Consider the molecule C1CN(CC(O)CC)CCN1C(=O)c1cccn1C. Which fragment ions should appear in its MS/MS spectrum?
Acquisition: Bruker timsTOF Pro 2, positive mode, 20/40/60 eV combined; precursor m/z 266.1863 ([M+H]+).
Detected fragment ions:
Strong [>30%]: 108.045 [C6H6NO+] | Medium [5-30%]: 80.050 [C5H6N+], 141.139 [C8H17N2+], 266.186 [C14H24N3O2+] | Weak [<5%]: 185.129 [C9H17N2O2+]
